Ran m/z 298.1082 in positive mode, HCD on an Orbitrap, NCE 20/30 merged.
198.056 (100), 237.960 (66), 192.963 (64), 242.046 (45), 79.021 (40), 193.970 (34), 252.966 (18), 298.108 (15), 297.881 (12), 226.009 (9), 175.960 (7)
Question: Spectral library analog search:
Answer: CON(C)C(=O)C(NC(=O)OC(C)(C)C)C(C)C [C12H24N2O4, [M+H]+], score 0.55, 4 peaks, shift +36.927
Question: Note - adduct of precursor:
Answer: [M+Na]+
Question: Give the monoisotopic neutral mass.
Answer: 275.1191
Question: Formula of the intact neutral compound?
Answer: C12H21NO4S
Question: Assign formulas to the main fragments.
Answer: 242.046 C8H13NNaO4S+; 198.056 C7H13NNaO2S+
Question: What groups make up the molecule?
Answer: ester; carbamate; thioether
Question: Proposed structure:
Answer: CC(C)(C)OC(=O)N1CCSC(C(=O)OCC)C1
Question: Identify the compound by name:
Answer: Ethyl N-Boc-2-thiomorpholinecarboxylate
